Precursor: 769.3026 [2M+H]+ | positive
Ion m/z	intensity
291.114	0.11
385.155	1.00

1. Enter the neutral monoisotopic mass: 384.1474
2. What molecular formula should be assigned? C24H20N2O3
3. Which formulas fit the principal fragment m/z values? 385.155 C24H21N2O3+; 291.114 C18H15N2O2+
4. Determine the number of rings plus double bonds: 16
5. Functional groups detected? amide; benzene ring; pyridine
6. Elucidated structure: O=C(NCc1ccc(COc2ccccc2)cc1)c1c[nH]c(=O)c2ccccc12
7. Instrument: Bruker timsTOF Pro 2
8. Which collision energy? 20 eV
9. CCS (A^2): 254.4
